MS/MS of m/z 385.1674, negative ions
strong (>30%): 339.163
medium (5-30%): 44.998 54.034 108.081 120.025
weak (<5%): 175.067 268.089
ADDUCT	[M+HCOO]-
NEUTRAL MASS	340.1699
FORMULA	C19H21FN4O
GROUPS	amide; tertiary amine; benzene ring; pyrrolidine; pyrazole; aryl fluoride; alkyne
SMILES	Cn1nc(-c2ccc(F)cc2)cc1C(=O)NCC#CCN1CCCC1
INSTRUMENT	Orbitrap ID-X, MSn scans merged into one pseudo-MS2
COLLISION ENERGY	NCE 15/20/40/60 merged
